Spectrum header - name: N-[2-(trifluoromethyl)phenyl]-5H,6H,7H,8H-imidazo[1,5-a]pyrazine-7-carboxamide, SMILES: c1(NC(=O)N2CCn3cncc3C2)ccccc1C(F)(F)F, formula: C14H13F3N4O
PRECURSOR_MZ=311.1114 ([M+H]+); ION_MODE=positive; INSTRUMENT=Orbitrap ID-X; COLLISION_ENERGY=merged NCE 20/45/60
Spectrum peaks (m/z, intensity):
strong (>30%): 81.045 124.087 311.112
medium (5-30%): 44.050 54.034 168.026 191.062 291.106
weak (<5%): 56.050 95.060 97.076 99.055 122.071 146.024 171.056 211.068 251.093
